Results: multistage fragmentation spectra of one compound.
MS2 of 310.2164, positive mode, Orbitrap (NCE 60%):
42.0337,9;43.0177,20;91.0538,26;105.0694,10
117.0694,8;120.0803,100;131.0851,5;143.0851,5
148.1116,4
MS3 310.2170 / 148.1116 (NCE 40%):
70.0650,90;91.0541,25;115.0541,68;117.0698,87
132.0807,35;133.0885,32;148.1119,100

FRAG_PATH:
C21H28NO+, minus C11H14O gives C10H14N+
{"adduct": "[M+H]+", "formula": "C21H27NO", "smiles": "CC1C(c2ccccc2)N(C)C(c2ccccc2)C(C)C1(C)O"}
